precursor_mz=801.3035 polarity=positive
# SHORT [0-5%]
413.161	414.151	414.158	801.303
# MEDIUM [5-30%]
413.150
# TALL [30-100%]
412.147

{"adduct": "[2M+Na]+", "formula": "C19H23N3O6", "instrument": "Bruker timsTOF Pro 2", "collision_energy": "20 eV", "ccs": "271.8"}
